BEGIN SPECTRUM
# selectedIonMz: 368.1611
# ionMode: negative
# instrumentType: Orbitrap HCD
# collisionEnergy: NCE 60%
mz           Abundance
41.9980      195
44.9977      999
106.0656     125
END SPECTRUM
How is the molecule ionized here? [M+HCOO]-
Which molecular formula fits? C19H21N3O2
Peak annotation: 106.0656 C7H8N-; 41.9980 CNO-
Proposed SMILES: c12ccn(C)c1ccc(C(O)CNC(=O)Nc1ccccc1C)c2
